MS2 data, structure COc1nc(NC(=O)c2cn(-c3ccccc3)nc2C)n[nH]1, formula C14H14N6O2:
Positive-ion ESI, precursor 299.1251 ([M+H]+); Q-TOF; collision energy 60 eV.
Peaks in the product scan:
	77.0396 [91] = C6H5+
	89.0394 [83]
	104.0501 [43]
	116.0502 [100]
	128.0617 [45]
	130.0658 [24]
	142.0533 [38] = C9H6N2+
	185.0716 [73] = C11H9N2O+
